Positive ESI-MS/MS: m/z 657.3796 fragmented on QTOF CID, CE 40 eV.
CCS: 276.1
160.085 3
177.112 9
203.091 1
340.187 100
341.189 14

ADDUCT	[2M+Na]+
NEUTRAL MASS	317.1964
FORMULA	C15H23N7O
SMILES	CC1CC1c1cc(NC(=O)Nc2ccn(CCN(C)C)n2)[nH]n1
